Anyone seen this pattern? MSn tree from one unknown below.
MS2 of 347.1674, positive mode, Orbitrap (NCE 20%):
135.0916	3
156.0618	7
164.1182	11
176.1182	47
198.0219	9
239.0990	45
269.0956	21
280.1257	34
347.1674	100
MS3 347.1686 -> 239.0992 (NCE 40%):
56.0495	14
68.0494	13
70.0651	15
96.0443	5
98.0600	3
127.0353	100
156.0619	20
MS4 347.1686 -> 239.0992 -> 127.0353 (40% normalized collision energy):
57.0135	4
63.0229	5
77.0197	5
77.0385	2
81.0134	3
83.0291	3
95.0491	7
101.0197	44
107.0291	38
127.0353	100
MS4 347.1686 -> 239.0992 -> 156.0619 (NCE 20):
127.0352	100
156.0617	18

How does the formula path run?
C18H21F2N4O+ -(C6H8N2)-> C12H13F2N2O+ -(C5H8N2O)-> C7H5F2+
C18H21F2N4O+ -(C6H8N2)-> C12H13F2N2O+ -(C4H5NO)-> C8H8F2N+
Precursor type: [M+H]+
Neutral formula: C18H20F2N4O
Predicted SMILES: O=C(CN1CCn2nc(C3CC3)cc2C1)NCc1cc(F)cc(F)c1
